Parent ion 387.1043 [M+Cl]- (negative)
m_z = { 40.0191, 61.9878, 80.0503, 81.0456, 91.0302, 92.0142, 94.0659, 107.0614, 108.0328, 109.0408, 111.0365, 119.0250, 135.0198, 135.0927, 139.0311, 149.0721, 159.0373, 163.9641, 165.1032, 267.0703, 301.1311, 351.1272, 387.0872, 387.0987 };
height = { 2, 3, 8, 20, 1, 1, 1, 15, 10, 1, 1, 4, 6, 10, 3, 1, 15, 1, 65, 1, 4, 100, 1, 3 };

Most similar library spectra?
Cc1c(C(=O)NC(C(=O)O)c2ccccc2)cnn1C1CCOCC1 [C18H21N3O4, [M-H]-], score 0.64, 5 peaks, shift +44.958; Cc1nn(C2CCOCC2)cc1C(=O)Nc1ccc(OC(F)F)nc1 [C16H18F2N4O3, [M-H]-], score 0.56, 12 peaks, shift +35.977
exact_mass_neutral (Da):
352.1347
Formula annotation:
C16H18F2N4O3
Canonical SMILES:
Cc1c(C(=O)Nc2ccc(OC(F)F)nc2)cnn1C1CCOCC1
Instrument:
Orbitrap ID-X, MSn scans merged into one pseudo-MS2
Which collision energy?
stepped or merged NCE 15/20/40/60
